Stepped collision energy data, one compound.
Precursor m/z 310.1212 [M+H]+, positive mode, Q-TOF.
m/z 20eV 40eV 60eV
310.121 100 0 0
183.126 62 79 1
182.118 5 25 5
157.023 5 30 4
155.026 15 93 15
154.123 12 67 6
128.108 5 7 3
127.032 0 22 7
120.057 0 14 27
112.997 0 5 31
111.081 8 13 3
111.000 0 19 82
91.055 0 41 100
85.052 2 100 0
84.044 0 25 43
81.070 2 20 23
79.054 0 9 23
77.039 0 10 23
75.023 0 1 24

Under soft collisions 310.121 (C16H21ClNO3+) leads; under hard collisions 91.055 (C7H7+) leads.
FRAGMENTS: 183.126 C10H17NO2+; 182.118 C10H16NO2+; 155.026 C8H8ClO+; 154.123 C9H16NO+; 127.032 C7H8Cl+; 111.081 C7H11O+; 111.000 C6H4Cl+; 91.055 C7H7+
FORMULA: C16H20ClNO3
SMILES: CC(Oc1cccc(Cl)c1)C(=O)N1CC2(CCOCC2)C1
